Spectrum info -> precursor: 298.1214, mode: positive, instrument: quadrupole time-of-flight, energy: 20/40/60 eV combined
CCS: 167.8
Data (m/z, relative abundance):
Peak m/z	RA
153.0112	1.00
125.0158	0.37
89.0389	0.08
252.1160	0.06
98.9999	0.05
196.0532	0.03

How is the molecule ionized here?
[M+H]+
Key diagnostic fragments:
125.0158 = chlorobenzyl
What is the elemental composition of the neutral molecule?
C15H20ClNO3
functional_groups:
carboxylic acid, amide, benzene ring, aryl chloride
Report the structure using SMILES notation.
OC(=O)C(CC(C)(C)C)NC(=O)c1cccc(C)c1Cl
What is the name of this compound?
2-[(2-chloro-3-methylphenyl)formamido]-4,4-dimethylpentanoic acid
